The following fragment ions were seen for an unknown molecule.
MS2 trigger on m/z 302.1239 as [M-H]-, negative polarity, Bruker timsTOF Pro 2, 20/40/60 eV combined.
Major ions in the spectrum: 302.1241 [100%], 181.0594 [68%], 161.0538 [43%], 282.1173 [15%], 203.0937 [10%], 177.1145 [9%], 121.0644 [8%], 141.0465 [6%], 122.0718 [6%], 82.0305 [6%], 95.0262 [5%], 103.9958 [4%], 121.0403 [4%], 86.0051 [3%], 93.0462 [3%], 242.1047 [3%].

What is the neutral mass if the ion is [M-H]-? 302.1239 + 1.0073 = 303.1312 Da.
10 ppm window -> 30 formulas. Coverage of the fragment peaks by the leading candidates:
C12H16F3N5O +1.6 ppm, 95%
C9H17F4N5O2 -2.2 ppm, 82%
C15H15F2N5 +5.4 ppm, 84%
C8H23FN5O2PS +5.8 ppm, 90%
C7H19F2N7O2S +7.5 ppm, 89%
Fragment-based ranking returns C12H16F3N5O; error = +1.6 ppm, RDBE = 6.
Assigned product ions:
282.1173 C12H14F2N5O-, loss of hydrogen fluoride (FH)
203.0937 C10H11N4O-, loss of C2H4F3N
181.0594 C6H8F3N2O-, loss of C6H7N3
177.1145 C9H13N4-, loss of C3H2F3NO
161.0538 C6H7F2N2O-, loss of C6H8FN3
Fragment-to-structure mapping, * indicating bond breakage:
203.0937 *C(=O)CN1CCn2c(nnc2C2CC2)C1
177.1145 *CN1CCn2c(nnc2C2CC2)C1
Verdict: O=C(CN1CCn2c(nnc2C2CC2)C1)NCC(F)(F)F (formula C12H16F3N5O).
